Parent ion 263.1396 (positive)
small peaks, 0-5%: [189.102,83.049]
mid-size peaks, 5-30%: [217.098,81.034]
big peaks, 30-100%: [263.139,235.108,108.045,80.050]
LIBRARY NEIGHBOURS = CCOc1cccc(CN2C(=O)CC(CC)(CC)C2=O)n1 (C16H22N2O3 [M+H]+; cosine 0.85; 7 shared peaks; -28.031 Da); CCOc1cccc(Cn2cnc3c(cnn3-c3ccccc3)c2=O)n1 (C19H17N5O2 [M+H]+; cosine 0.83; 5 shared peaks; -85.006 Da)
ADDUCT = [M+H]+
NEUTRAL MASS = 262.1317
CANDIDATE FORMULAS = C14H18N2O3 (+2.2 ppm), C12H23O4P (-4.1 ppm), C13H23ClO3 (-4.8 ppm), C12H15FN6 (-7.2 ppm), C7H15FN8O2 (+8.1 ppm); 13 CHNOPSFCl formulas within 10 ppm
FORMULA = C14H18N2O3
FRAGMENTS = 235.108 C12H15N2O3+, 217.098 C12H13N2O2+, 189.102 C11H13N2O+, 108.045 C6H6NO+, 83.049 C5H7O+, 81.034 C5H5O+, 80.050 C5H6N+
SMILES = CCOc1cccc(CN2C(=O)C(C)C(C)C2=O)n1
INSTRUMENT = Bruker timsTOF Pro 2
COLLISION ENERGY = 20/40/60 eV combined
CCS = 157.9
